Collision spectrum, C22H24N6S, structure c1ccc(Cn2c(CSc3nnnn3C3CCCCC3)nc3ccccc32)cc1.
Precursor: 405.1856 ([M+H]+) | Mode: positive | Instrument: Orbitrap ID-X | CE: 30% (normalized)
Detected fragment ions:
91.0540 (89), 170.0382 (15), 221.1073 (29), 253.0791 (100), 254.0853 (4)
